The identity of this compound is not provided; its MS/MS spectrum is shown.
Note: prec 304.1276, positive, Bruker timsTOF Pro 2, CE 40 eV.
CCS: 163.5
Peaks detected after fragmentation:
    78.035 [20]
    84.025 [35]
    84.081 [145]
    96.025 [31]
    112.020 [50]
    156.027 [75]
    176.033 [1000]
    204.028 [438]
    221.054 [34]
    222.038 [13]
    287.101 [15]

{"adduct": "[M+H]+", "formula": "C13H16F3N3O2", "smiles": "NC1CCN(C(=O)c2ncccc2OCC(F)(F)F)CC1"}
